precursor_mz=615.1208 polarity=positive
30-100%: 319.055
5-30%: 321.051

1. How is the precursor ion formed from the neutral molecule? [2M+Na]+
2. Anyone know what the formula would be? C13H16N2O2S2
3. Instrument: Bruker timsTOF Pro 2
4. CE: 40 eV
5. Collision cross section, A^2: 222.2
